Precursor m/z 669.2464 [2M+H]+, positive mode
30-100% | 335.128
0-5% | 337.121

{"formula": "C16H19ClN4O2", "rdbe": "9", "instrument": "Bruker timsTOF Pro 2", "collision_energy": "40 eV", "ccs": "250.1"}
